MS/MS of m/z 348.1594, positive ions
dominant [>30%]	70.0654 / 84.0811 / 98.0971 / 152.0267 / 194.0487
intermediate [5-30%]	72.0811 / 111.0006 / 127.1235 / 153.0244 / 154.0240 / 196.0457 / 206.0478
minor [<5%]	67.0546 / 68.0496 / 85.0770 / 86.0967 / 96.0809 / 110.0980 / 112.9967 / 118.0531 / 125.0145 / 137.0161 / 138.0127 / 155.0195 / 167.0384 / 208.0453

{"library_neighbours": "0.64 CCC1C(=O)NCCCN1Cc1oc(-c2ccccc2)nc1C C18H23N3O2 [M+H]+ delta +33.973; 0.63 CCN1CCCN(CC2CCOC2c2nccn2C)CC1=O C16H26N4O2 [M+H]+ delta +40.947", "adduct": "[M+H]+", "formula": "C17H22ClN5O", "fragments": "194.0487 C9H9ClN3+; 127.1235 C7H15N2+; 111.0006 C6H4Cl+; 98.0971 C6H12N+; 84.0811 C5H10N+; 72.0811 C4H10N+; 70.0654 C4H8N+; 67.0546 C5H7+", "rdbe": "9", "smiles": "CCC1C(=O)NCCCN1Cc1nnc(-c2ccc(Cl)cc2)n1C", "name": "(3R)-4-{[5-(4-chlorophenyl)-4-methyl-4H-1,2,4-triazol-3-yl]methyl}-3-ethyl-1,4-diazepan-2-one", "instrument": "Bruker timsTOF Pro 2", "collision_energy": "60 eV", "ccs": "182.6"}
